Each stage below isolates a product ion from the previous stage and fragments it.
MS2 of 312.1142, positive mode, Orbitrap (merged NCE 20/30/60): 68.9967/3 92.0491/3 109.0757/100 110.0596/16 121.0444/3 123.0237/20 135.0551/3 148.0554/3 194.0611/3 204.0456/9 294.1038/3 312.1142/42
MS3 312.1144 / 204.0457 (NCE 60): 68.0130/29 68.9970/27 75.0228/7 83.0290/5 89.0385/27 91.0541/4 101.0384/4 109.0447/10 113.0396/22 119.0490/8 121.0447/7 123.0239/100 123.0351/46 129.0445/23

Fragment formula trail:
C17H15FN3O2+, minus C6H8N2 gives C11H7FNO2+
{"adduct": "[M+H]+", "formula": "C17H14FN3O2", "smiles": "c1c(CC(=O)Nc2ncccc2C)noc1-c1ccccc1F"}
